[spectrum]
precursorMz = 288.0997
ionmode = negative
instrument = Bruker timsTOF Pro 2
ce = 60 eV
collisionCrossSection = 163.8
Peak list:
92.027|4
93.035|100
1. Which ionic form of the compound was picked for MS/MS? [M-H]-
2. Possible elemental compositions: C14H15N3O4 (+2.5 ppm), C11H22ClF2NOS (-3.1 ppm), C10H19F3NO3P (+5.2 ppm), C9H16ClN7O2 (+5.5 ppm), C14H15F4NO (-6.9 ppm); 32 CHNOPSFCl formulas within 10 ppm
3. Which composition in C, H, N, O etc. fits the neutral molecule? C14H15N3O4
4. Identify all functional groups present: carboxylic acid; amide; benzene ring; pyrazole
5. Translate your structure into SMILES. Cn1cc(C(=O)NCCOc2ccc(C(=O)O)cc2)cn1
6. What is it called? 4-{2-[(1-methyl-1H-pyrazol-4-yl)formamido]ethoxy}benzoic acid
